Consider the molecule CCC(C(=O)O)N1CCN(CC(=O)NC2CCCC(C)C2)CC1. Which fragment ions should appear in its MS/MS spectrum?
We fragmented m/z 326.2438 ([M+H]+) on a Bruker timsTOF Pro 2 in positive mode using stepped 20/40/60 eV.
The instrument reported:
big peaks | 326.2448, 98.0856
mid-size peaks | 280.2392, 185.1293, 139.1238
small peaks | 141.1392, 97.0771, 83.0617
